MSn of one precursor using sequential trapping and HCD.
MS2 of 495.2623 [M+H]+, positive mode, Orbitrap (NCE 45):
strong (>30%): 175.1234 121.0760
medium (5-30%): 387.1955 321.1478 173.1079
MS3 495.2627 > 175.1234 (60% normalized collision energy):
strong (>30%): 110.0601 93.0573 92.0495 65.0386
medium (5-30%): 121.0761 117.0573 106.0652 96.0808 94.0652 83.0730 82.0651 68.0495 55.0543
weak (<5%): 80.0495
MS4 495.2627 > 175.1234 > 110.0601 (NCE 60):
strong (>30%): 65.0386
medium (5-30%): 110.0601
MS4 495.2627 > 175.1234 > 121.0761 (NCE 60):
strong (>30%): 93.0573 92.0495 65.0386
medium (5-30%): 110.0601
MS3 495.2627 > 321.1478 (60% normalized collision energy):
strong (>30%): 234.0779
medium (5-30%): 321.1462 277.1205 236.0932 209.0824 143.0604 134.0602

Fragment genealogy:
C28H31N8O+ -(C17H16N6O)-> C11H15N2+ -(C4H6)-> C7H9N2+
C28H31N8O+ -(C11H14N2)-> C17H17N6O+
Formula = C28H30N8O
Smiles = c1cncc(CN2CCC(n3ncc4c(N5CCOCC5)nc(-c5ccc6[nH]ccc6c5)nc43)CC2)c1
